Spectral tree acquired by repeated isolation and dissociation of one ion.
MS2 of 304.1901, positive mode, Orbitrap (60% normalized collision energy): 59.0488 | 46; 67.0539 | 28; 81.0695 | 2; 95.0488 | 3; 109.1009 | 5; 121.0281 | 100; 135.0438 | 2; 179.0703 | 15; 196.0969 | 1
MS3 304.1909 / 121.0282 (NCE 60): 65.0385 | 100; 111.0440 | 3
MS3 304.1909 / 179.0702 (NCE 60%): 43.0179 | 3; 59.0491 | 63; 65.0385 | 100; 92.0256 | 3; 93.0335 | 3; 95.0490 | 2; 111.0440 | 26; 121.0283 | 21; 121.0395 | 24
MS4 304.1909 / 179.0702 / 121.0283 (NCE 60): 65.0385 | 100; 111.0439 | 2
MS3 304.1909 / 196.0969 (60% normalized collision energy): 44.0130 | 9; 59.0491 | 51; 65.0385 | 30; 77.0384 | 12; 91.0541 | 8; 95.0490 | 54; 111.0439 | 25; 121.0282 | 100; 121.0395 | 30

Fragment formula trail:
C18H26NO3+, minus C11H21NO gives C7H5O2+
C18H26NO3+, minus C8H15N gives C10H11O3+, minus C3H6O gives C7H5O2+
C18H26NO3+, minus C8H12 gives C10H14NO3+
{"adduct": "[M+H]+", "formula": "C18H25NO3", "smiles": "O(C)CCOc1ccc(C(=O)NCCC2=CCCCC2)cc1", "name": "N-[2-(1-cyclohexen-1-yl)ethyl]-4-(2-methoxyethoxy)benzamide"}
